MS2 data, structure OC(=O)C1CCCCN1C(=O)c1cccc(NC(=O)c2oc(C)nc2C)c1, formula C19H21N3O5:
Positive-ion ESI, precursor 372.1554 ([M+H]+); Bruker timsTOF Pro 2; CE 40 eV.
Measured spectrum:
(96.0453, 0.042) [C5H6NO+]; (124.0403, 0.211) [C6H6NO2+]; (128.0502, 0.030) [C9H6N+]; (146.0611, 0.172) [C9H8NO+]; (173.0723, 0.043) [C10H9N2O+]; (174.0560, 0.251) [C10H8NO2+]; (215.0825, 0.162) [C12H11N2O2+]; (243.0773, 1.000) [C13H11N2O3+]
